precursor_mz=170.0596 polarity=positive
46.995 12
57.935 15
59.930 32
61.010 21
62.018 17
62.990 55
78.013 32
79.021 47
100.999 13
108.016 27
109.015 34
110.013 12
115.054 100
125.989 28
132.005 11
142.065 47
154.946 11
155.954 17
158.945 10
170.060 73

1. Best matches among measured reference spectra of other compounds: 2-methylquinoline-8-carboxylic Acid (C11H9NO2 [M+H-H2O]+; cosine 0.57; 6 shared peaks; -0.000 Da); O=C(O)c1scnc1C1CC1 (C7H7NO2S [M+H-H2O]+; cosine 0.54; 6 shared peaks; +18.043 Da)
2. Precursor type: [M+H-H2O]+
3. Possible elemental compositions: C6H10ClN5 (+2.2 ppm), C11H9NO2 (-2.4 ppm), C6H9F4NO (+4.6 ppm)
4. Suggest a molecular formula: C11H9NO2
5. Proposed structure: Cc1c(C(=O)O)cnc2ccccc12
6. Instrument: Orbitrap ID-X
7. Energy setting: stepped or merged NCE 20/30/60
